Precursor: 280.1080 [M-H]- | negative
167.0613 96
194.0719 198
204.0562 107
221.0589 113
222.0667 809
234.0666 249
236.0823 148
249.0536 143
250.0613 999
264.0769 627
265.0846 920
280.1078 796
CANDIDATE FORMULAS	C9H20FN5S2 (+3.1 ppm), C8H16F5N3O2 (-3.5 ppm), C16H15N3O2 (-4.1 ppm), C7H17FN7O2P (-4.5 ppm); 12 CHNOPSFCl formulas within 5 ppm
FORMULA	C16H15N3O2
FRAGMENTS	265.0846 C15H11N3O2-, 250.0613 C14H8N3O2-, 222.0667 C13H8N3O-
RDBE	11
SMILES	n1cnc2cc(OC)c(OC)cc2c1Nc1ccccc1
INSTRUMENT	Orbitrap ID-X, MSn scans merged into one pseudo-MS2
COLLISION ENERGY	merged NCE 20/30/40/60
